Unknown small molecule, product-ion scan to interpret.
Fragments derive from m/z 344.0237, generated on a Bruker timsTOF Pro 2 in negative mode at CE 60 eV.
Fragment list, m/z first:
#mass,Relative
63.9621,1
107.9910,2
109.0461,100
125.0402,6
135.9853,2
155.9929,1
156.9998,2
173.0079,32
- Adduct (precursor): [M-H]-
- Best-fit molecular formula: C14H13F2NO3S2
- Top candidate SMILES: Cc1cc(S(=O)(=O)Nc2ccc(S(C)=O)c(F)c2)ccc1F
- What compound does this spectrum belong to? 4-fluoro-N-(3-fluoro-4-methanesulfinylphenyl)-3-methylbenzene-1-sulfonamide
